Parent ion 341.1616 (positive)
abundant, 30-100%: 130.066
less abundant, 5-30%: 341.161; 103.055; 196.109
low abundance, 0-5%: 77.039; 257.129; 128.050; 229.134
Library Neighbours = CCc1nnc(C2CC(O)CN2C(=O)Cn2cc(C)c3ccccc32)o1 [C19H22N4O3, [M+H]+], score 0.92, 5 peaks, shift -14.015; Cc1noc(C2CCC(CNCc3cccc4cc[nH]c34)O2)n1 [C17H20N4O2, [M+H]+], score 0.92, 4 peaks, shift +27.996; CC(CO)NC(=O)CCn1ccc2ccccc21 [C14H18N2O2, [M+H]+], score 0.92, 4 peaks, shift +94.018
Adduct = [M+H]+
Formula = C18H20N4O3
Fragments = 257.129 C15H17N2O2+; 196.109 C9H14N3O2+; 130.066 C9H8N+; 77.039 C6H5+
Smiles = COC1CC(c2nc(C)no2)N(C(=O)Cn2ccc3ccccc32)C1
Name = 2-(1H-indol-1-yl)-1-[(2R,4S)-4-methoxy-2-(3-methyl-1,2,4-oxadiazol-5-yl)pyrrolidin-1-yl]ethan-1-one
Instrument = Bruker timsTOF Pro 2
Collision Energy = 20/40/60 eV combined
Ccs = 179.8
